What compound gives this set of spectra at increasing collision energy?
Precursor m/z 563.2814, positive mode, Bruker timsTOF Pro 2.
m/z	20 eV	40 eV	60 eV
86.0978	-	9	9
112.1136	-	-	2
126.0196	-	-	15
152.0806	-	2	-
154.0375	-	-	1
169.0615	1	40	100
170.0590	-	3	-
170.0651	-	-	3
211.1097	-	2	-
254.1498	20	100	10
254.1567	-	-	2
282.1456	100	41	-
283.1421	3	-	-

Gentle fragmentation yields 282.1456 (C13H20N3O4+) as the main ion, while stronger fragmentation makes 169.0615 (C7H9N2O3+) the main ion.
1. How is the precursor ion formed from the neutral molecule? [2M+H]+
2. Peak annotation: 282.1456 C13H20N3O4+; 254.1498 C12H20N3O3+; 169.0615 C7H9N2O3+; 126.0196 C5H4NO3+
3. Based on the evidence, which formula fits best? C13H19N3O4
4. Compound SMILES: COc1cc(C(=O)N2CCNC(=O)C2CC(C)C)on1
5. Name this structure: 4-(3-methoxy-1,2-oxazole-5-carbonyl)-3-(2-methylpropyl)piperazin-2-one
